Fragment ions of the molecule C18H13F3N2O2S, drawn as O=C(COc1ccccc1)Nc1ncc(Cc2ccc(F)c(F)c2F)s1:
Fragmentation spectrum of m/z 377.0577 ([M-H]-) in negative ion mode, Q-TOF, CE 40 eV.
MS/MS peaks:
Mass,Height,label
93.036,100,
223.015,20,C10H5F2N2S-
208.004,18,C10H4F2NS-
175.051,18,
168.992,16,
193.988,14,
117.047,10,
222.004,3,
272.034,3,
248.995,3,
272.038,2,
Collision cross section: 189.5
